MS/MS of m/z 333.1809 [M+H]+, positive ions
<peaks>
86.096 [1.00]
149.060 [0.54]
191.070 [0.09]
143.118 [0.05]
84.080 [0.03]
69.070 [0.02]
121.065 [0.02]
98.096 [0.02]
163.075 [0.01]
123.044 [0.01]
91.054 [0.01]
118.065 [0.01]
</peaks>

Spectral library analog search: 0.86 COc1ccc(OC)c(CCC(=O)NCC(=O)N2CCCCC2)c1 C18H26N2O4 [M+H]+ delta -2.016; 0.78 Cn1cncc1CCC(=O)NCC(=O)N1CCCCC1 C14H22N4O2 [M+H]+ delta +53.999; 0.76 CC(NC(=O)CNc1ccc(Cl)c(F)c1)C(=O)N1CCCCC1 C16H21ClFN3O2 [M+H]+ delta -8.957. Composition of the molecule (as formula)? C18H24N2O4. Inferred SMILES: O=C(CCc1ccc2c(c1)OCCO2)NCC(=O)N1CCCCC1. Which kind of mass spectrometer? Orbitrap ID-X. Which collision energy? NCE 60%.
